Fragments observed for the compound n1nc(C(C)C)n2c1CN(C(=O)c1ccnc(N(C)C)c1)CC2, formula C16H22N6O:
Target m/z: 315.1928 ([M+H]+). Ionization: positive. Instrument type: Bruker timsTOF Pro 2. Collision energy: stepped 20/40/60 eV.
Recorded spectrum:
TALL (over 30%)	94.0653, 121.0766 [C7H9N2+], 315.1933 [C16H23N6O+]
MEDIUM (5 to 30%)	79.0416 [C5H5N+], 149.0717 [C8H9N2O+]
SHORT (up to 5%)	80.0492 [C5H6N+], 165.1142 [C8H13N4+], 175.0875 [C10H11N2O+]
